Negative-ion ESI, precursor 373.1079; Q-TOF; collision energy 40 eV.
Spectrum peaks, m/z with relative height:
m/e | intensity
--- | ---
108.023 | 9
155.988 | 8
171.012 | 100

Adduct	[M+HCOO]-
Formula	C14H20N2O5S
Name	N-[2-(4-methanesulfonylphenoxy)ethyl]morpholine-4-carboxamide
Smiles	CS(=O)(=O)c1ccc(OCCNC(=O)N2CCOCC2)cc1
